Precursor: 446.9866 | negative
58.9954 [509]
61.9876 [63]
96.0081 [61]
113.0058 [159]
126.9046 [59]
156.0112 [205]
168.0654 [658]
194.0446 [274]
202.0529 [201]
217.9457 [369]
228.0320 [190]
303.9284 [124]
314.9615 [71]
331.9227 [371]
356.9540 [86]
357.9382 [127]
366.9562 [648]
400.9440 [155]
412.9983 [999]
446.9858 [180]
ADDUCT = [M-H]-
FORMULA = C15H17IN2O4S
PRECURSOR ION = C15H16IN2O4S-
DIAGNOSTIC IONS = 126.9046 = iodide
GROUPS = ester, imide, primary amine, thioether, benzene ring
SMILES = CCOC(=O)C(N)CSC1CC(=O)N(c2ccc(I)cc2)C1=O
NAME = ethyl S-[1-(4-iodophenyl)-2,5-dioxopyrrolidin-3-yl]cysteinate
INSTRUMENT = Orbitrap ID-X
COLLISION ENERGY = NCE 15%
